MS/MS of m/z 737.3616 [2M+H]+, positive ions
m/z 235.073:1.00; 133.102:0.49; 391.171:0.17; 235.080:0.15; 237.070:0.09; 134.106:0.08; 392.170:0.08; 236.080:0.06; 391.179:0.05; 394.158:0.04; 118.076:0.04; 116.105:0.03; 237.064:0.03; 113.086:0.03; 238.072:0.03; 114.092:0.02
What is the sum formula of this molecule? C18H28N2O4S
What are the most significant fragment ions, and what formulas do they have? 133.102 C10H13+, 118.076 C9H10+
Best-matching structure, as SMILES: Cc1cc(C)c(C)c(S(=O)(=O)NCC(=O)N2CC(C)OC(C)C2)c1C
Identified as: N-[2-(2,6-dimethylmorpholin-4-yl)-2-oxoethyl]-2,3,5,6-tetramethylbenzene-1-sulfonamide
MS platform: Bruker timsTOF Pro 2
Which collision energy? 60 eV
